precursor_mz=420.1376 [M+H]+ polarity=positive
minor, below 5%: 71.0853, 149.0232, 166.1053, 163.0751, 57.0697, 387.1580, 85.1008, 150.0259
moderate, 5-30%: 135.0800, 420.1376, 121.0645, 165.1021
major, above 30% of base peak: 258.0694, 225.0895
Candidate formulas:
C23H21N3O3S (-0.1 ppm), C14H23FN7O3PS (-0.4 ppm), C9H23F5N7O2PS (+2.7 ppm), C17H24Cl2FN5O2 (+2.9 ppm), C16H25ClF3NO6 (-4.6 ppm); 91 CHNOPSFCl formulas within 5 ppm
What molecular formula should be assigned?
C23H21N3O3S
2D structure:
COc1cccc(CCC(=O)Nc2ccc3c(c2)Sc2ncccc2C(=O)N3C)c1
MS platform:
Orbitrap ID-X
Which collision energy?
NCE 30%
